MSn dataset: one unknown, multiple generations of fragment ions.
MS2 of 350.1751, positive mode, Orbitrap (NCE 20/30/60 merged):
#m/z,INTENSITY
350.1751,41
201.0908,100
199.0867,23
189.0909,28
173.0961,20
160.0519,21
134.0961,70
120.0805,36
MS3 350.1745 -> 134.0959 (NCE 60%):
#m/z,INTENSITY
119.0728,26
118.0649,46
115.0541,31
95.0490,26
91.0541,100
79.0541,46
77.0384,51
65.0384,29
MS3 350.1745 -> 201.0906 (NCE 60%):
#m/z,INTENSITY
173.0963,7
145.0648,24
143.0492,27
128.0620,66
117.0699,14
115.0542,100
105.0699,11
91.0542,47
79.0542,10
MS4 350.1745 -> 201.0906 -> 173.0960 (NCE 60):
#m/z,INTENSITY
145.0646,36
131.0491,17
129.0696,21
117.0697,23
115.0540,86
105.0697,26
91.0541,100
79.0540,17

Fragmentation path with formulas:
C22H24NO3+ -(C13H12O3)-> C9H12N+
C22H24NO3+ -(C9H11NO)-> C13H13O2+ -(CO)-> C12H13O+
1. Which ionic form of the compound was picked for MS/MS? [M+H]+
2. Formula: C22H23NO3
3. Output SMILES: Cc1ccc(C)c(NC(=O)COc2ccc3oc4c(c3c2)CCCC4)c1
